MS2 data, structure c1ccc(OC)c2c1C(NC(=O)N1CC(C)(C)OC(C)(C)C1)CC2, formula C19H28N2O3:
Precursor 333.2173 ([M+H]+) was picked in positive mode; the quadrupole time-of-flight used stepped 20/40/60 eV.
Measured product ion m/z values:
```text
126.1282: 1.00 [C8H16N+]
147.0809: 0.64 [C10H11O+]
144.1390: 0.40 [C8H18NO+]
169.1342: 0.30 [C9H17N2O+]
91.0545: 0.27 [C7H7+]
187.1448: 0.22 [C9H19N2O2+]
333.2180: 0.20 [C19H29N2O3+]
315.2073: 0.11 [C19H27N2O2+]
115.0544: 0.10 [C9H7+]
117.0701: 0.08 [C9H9+]
70.0653: 0.08 [C4H8N+]
132.0569: 0.07 [C9H8O+]
```
